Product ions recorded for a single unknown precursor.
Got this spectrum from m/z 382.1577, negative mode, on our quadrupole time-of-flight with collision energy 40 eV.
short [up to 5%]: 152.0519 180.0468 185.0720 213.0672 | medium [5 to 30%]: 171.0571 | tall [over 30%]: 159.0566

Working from [M-H]-: M = 382.1577 + 1.0073 = 383.1650 Da.
Elemental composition C21H22FN3O3 (+1.2 ppm, RDBE 12), picked from 83 formulas within 10 ppm.
Fragment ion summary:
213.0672 C12H9N2O2-, loss of C9H12FNO
159.0566 C9H7N2O-, loss of C12H14FNO2
This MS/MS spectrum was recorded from COc1ccc(CN(C)C(=O)CCCc2nc3ccccc3c(=O)[nH]2)cc1F, which has the formula C21H22FN3O3.
